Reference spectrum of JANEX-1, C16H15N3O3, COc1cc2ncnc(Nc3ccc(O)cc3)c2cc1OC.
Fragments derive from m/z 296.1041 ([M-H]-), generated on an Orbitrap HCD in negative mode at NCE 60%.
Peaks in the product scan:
          ProductMz  relative abundance          assignment
-----------------------------------------------------------
           134.0248                  50
           173.0229                 373
           182.0720                  70
           183.0562                  82
           192.0564                 208
           210.0669                 322
           211.0508                 324
           220.0512                 530           C13H6N3O-
           221.0589                  79           C13H7N3O-
           222.0669                  63           C13H8N3O-
           237.0538                 295
           238.0616                 999          C13H8N3O2-
           249.0537                 108
           250.0611                  72          C14H8N3O2-
           265.0485                 527          C14H7N3O3-
           266.0564                 501          C14H8N3O3-
